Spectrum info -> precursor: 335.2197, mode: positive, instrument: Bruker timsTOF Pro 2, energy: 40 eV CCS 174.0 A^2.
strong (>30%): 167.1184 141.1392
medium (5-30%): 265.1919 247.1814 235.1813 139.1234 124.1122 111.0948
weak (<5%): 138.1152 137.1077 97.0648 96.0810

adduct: [M+H]+
formula: C16H26N6O2
fragments: 167.1184 C9H15N2O+; 141.1392 C8H17N2+; 139.1234 C8H15N2+
rdbe: 7
smiles: CC1CN2CCCC2CN1C(=O)CC1(n2cnnn2)CCOCC1
